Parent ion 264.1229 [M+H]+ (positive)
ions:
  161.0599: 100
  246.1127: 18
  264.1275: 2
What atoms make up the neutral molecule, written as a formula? C14H17NO4. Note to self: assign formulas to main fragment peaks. 246.1127 C14H16NO3+; 161.0599 C10H9O2+. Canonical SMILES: CC(CNC(=O)c1ccc2c(c1)CCOC2)C(=O)O. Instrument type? Bruker timsTOF Pro 2. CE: 20 eV. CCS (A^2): 162.8.
